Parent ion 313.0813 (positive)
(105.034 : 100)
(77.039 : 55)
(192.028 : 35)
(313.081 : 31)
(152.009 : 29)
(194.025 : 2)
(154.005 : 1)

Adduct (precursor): [M+H]+
Which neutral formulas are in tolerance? C17H13FN2OS (+2.4 ppm), C9H12N8O3S (-4.1 ppm), C17H10F2N2O2 (+9.6 ppm); 71 CHNOPSFCl formulas within 10 ppm
Assigned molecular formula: C17H13FN2OS
What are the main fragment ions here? 192.028 C10H7FNS+, 105.034 C7H5O+, 77.039 C6H5+
Informative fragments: 105.034 = benzoyl, 77.039 = phenyl
Can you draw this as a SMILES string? O=C(NCc1nc(-c2ccccc2F)cs1)c1ccccc1
Which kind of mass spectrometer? Bruker timsTOF Pro 2
Collision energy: 20/40/60 eV combined
Collision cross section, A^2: 170.2
